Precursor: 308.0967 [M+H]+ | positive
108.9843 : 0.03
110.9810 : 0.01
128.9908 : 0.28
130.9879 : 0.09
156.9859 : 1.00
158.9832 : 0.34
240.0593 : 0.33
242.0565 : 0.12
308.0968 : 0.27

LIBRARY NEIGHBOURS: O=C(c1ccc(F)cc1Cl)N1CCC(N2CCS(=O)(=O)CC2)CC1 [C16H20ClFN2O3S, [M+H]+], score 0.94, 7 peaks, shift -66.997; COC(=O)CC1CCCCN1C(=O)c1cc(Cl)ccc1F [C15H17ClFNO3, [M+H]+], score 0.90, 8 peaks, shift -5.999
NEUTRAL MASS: 307.0888
FORMULA: C15H15ClFN3O
PRECURSOR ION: C15H16ClFN3O+
SMILES: O=C(c1ccc(F)cc1Cl)N1CCCC(n2ccnc2)C1
INSTRUMENT: Bruker timsTOF Pro 2
COLLISION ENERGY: 20/40/60 eV combined
CCS: 164.7
